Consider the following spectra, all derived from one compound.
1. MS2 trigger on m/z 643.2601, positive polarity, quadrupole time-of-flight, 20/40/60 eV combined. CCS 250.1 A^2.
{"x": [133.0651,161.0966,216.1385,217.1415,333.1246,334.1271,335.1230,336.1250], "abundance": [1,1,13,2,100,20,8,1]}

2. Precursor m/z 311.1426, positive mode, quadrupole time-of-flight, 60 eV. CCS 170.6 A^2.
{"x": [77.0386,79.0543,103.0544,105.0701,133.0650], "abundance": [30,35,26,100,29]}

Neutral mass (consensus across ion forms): 310.1354 from 643.2601 as [2M+Na]+, 310.1353 from 311.1426 as [M+H]+
{"formula": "C15H22N2O3S", "fragments": "from the [M+H]+ precursor, 133.0650 C9H9O+; 105.0701 C8H9+; 103.0544 C8H7+; 77.0386 C6H5+", "smiles": "CNS(=O)(=O)CC1CCCN1C(=O)c1ccc(C)c(C)c1"}
